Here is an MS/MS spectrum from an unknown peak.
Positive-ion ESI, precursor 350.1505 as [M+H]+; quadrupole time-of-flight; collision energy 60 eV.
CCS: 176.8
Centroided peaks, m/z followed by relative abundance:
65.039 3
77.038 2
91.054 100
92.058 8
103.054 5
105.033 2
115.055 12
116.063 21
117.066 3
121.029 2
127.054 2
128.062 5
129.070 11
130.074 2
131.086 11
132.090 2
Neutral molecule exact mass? 349.1426
PRECURSOR_FORMULA: C20H20N3O3+
Annotate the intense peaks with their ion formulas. 131.086 C10H11+; 129.070 C10H9+; 128.062 C10H8+; 116.063 C9H8+; 115.055 C9H7+; 103.054 C8H7+; 91.054 C7H7+
Q: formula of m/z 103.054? C8H7+
m/z 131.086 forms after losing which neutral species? C10H9N3O3
Which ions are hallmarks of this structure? 91.054 = benzyl/tropylium; 77.038 = phenyl
Proposed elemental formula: C20H19N3O3
Rings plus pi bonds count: 13
Functional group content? amide, benzene ring
Can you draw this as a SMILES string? O=C(COc1cccc(-c2nnco2)c1)NC(c1ccccc1)C1CC1
Name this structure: N-[cyclopropyl(phenyl)methyl]-2-[3-(1,3,4-oxadiazol-2-yl)phenoxy]acetamide
